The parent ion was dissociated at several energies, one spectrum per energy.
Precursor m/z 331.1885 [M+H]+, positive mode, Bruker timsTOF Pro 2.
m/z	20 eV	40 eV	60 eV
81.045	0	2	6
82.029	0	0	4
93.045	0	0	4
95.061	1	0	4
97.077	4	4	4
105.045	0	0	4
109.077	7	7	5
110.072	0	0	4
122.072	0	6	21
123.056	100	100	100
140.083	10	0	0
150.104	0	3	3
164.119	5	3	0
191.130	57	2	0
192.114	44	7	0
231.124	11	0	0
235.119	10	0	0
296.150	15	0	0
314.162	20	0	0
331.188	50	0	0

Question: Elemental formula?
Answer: C16H22N6O2
Question: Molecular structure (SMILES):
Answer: CCn1nccc1C1NC(=O)CCC1NC(=O)c1cc(C)nn1C
